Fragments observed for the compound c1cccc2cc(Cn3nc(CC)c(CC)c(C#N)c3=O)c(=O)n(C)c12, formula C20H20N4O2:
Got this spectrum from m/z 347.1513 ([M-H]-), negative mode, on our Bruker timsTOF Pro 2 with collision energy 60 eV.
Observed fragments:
Ion m/z	norm. int.	ion
65.997	12
76.019	5
78.035	5
90.035	4
117.044	2
131.037	16
132.045	100	C8H6NO-
133.041	24	C7H5N2O-
144.033	6	C8H4N2O-
145.039	15	C8H5N2O-
160.052	3	C8H6N3O-
174.068	11	C9H8N3O-
Ion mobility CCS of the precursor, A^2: 191.6
